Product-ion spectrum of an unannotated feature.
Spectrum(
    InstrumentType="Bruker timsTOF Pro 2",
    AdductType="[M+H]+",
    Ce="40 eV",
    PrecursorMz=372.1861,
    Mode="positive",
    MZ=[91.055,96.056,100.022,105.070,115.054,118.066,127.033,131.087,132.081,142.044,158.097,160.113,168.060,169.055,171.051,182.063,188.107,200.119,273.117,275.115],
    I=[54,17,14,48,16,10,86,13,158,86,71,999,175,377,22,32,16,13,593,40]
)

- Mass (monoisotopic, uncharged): 371.1780
- What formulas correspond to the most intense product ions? 273.117 C14H17N4S+; 169.055 C6H9N4S+; 168.060 C7H10N3S+; 160.113 C11H14N+; 132.081 C9H10N+
- Which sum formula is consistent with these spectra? C19H25N5OS
- Degree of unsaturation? 10
- Connectivity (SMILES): c1(N2CCN(C(C(=O)N3CCCC3)c3ccccc3)CC2)nc(C)ns1
